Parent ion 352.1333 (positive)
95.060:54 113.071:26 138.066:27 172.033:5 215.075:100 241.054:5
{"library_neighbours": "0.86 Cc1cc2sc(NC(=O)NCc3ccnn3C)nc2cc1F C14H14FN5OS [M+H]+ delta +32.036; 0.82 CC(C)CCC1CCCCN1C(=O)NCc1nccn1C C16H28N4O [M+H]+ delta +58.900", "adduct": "[M+H]+", "formula": "C16H19ClFN5O", "precursor_ion": "C16H20ClFN5O+", "fragments": "241.054 C11H11ClFN2O+, 215.075 C10H13ClFN2+, 172.033 C8H8ClFN+, 138.066 C6H8N3O+, 113.071 C5H9N2O+, 95.060 C5H7N2+", "groups": "aniline nitrogen; urea; benzene ring; piperazine; pyrazole; aryl fluoride; aryl chloride", "smiles": "Cc1cc(CNC(=O)N2CCN(c3ccc(F)cc3Cl)CC2)n[nH]1", "name": "4-(2-chloro-4-fluorophenyl)-N-[(3-methyl-1H-pyrazol-5-yl)methyl]piperazine-1-carboxamide", "instrument": "Orbitrap ID-X", "collision_energy": "30% (normalized)"}
